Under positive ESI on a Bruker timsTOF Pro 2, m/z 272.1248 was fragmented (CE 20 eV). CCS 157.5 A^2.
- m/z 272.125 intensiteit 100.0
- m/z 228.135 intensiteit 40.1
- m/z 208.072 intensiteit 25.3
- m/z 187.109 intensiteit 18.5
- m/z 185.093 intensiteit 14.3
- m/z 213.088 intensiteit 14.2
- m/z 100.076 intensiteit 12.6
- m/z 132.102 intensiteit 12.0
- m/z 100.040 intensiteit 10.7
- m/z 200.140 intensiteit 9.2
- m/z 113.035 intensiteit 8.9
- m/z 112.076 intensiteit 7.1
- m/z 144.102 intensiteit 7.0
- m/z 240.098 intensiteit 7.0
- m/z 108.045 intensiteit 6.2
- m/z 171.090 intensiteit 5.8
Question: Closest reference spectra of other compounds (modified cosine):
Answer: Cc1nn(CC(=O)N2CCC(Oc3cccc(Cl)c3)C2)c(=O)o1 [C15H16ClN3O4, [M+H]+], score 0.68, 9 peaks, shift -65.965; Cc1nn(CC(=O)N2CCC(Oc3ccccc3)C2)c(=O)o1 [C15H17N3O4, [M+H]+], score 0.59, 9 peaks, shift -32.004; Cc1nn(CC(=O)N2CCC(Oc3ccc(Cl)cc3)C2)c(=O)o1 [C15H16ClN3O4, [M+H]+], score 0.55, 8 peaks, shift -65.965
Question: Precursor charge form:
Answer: [M+H]+
Question: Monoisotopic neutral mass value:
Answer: 271.1168
Question: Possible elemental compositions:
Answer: C11H17N3O5 (+2.6 ppm), C10H22ClNO5 (-4.2 ppm), C14H22ClNS (+5.1 ppm); 22 CHNOPSFCl formulas within 10 ppm
Question: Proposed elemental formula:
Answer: C11H17N3O5
Question: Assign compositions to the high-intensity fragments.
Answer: 228.135 C10H18N3O3+; 213.088 C9H13N2O4+; 208.072 C9H10N3O3+; 132.102 C6H14NO2+; 100.076 C5H10NO+
Question: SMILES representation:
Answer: COC1CN(C(=O)Cn2nc(C)oc2=O)CC1OC
